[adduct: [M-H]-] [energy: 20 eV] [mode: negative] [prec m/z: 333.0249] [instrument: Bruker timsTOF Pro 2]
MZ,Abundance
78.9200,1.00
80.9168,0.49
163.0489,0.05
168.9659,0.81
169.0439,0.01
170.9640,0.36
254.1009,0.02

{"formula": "C15H15BrN2O2", "diagnostic_ions": "78.9200 = bromide", "smiles": "Cc1cc(=O)n(C)cc1NC(=O)Cc1ccccc1Br"}
